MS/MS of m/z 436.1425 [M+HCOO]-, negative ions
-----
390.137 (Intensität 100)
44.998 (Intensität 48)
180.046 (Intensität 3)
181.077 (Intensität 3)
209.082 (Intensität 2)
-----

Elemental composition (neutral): C21H18FN5O2
Which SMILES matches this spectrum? Cc1c(C(=O)NC(CO)c2ccc(F)cc2)nnn1-c1cccc2cnccc12
Instrument: Orbitrap ID-X
Collision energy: NCE 15
